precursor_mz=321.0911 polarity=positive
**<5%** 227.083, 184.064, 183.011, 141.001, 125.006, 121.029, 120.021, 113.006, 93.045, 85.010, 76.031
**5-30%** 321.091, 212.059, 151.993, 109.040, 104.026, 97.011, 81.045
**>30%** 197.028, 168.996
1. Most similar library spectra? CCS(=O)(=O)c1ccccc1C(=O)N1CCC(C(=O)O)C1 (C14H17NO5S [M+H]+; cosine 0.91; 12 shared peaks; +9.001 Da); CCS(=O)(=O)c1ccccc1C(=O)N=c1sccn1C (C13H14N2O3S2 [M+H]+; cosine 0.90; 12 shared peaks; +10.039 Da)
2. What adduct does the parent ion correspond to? [M+H]+
3. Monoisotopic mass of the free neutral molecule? 320.0831
4. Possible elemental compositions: C15H16N2O4S (+2.3 ppm), C15H17ClN4S (-7.6 ppm), C7H15ClF2N6O4 (+8.4 ppm), C10H14F2N6O2S (-9.0 ppm), C15H13FN2O5 (+9.3 ppm); 81 CHNOPSFCl formulas within 10 ppm
5. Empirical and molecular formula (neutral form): C15H16N2O4S
6. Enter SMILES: c1ccnc(OC)c1NC(=O)c1ccccc1S(=O)(=O)CC
7. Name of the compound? 2-(ethanesulfonyl)-N-(2-methoxypyridin-3-yl)benzamide
8. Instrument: Bruker timsTOF Pro 2
9. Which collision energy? stepped 20/40/60 eV
10. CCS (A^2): 170.7
